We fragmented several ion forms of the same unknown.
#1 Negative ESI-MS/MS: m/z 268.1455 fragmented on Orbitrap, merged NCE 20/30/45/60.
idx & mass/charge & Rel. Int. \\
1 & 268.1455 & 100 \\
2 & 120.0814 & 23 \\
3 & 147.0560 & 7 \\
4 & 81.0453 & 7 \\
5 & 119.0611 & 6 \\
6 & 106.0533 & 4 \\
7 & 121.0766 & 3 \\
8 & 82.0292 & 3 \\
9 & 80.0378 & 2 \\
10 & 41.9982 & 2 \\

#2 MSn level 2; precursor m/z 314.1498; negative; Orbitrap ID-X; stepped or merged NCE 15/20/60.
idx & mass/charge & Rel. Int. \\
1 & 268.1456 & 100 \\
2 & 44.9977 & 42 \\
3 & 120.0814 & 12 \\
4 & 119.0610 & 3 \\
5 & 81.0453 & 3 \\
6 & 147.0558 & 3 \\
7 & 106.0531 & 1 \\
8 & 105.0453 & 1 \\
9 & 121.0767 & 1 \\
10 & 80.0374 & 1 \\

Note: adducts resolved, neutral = 269.1528 from 268.1455 as [M-H]-, 269.1516 from 314.1498 as [M+HCOO]-.
- Molecular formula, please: C16H19N3O
- Top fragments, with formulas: from the [M-H]- precursor, 147.0560 C8H7N2O-, 120.0814 C8H10N-, 119.0611 C7H7N2-, 106.0533 C6H6N2-, 81.0453 C4H5N2-
- Propose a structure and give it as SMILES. Cc1ccc(NC(=O)C2CC2c2cncn2C)cc1C
